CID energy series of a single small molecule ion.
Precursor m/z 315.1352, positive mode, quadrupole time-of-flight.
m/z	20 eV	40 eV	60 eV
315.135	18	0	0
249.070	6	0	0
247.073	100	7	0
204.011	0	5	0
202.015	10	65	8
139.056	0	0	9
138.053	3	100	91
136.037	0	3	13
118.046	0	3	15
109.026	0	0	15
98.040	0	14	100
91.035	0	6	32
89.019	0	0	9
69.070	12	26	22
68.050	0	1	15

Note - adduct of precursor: [M+H]+. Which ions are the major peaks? 247.073 C7H14F3N2O2S+, 202.015 C5H7F3NO2S+, 138.053 C5H7F3N+, 136.037 C5H5F3N+, 118.046 C5H6F2N+, 109.026 C4H4F3+, 91.035 C4H5F2+, 69.070 C5H9+. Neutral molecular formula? C12H21F3N2O2S. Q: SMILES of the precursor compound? CC(C)=CCN1CC(C(F)(F)F)C(S(=O)(=O)N(C)C)C1.
